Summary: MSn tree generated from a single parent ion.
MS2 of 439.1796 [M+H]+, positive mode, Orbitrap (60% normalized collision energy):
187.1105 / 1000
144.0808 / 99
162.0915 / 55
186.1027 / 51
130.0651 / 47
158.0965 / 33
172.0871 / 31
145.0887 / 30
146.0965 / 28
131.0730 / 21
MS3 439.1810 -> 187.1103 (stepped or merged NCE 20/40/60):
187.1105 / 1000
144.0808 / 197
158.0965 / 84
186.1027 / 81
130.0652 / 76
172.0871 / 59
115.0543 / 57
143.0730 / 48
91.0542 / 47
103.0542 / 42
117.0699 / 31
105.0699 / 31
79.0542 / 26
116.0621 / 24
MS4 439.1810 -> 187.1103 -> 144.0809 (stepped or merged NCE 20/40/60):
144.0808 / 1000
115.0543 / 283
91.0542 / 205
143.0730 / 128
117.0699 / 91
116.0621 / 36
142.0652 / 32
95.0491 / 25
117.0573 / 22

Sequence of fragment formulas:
C23H27N4O3S+ -(C12H14NO3S)-> C11H13N3+ -(CH3N2)-> C10H10N+
formula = C23H26N4O3S
smiles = CC(=O)N1CCc2ccc(S(=O)(=O)Nc3cc(-c4cc(C)cc(C)c4)[nH]n3)cc2CC1
